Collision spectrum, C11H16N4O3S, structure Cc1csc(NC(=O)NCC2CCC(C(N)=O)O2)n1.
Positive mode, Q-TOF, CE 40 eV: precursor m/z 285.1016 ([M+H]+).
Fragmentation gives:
tall (30-100%): 115.033 [C4H7N2S+]	128.071 [C6H10NO2+]	141.012 [C5H5N2OS+] | medium (5-30%): 73.011	82.066 [C5H8N+]	83.050 [C5H7O+]	98.060 [C5H8NO+]	100.076 [C5H10NO+]	114.001	126.056 [C6H8NO2+]	143.009	145.097 [C6H13N2O2+]
